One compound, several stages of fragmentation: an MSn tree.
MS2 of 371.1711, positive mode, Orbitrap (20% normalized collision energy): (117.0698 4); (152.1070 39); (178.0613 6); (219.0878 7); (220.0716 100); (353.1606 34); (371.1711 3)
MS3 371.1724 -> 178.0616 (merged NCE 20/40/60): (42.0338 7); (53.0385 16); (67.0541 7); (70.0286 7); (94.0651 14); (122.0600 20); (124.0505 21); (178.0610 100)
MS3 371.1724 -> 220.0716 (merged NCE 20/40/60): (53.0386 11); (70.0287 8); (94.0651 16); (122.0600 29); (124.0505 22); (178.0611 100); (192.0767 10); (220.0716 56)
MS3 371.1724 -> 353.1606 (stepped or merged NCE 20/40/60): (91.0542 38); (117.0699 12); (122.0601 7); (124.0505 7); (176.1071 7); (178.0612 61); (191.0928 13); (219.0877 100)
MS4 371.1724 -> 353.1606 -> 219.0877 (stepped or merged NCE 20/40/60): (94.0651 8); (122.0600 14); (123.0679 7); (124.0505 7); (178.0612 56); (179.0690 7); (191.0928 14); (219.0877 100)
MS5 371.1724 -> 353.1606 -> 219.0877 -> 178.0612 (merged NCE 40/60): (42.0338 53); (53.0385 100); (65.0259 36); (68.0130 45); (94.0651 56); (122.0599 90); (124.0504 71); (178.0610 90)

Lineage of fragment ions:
C19H23N4O4+ -(C11H15NO2)-> C8H8N3O2+
C19H23N4O4+ -(C9H13NO)-> C10H10N3O3+
C19H23N4O4+ -(H2O)-> C19H21N4O3+ -(C9H10O)-> C10H11N4O2+ -(C2H3N)-> C8H8N3O2+
ADDUCT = [M+H]+
FORMULA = C19H22N4O4
SMILES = C(CC(=O)NC(CO)Cc1ccccc1)c1c(C)[nH]c2cc(=O)[nH]n2c1=O
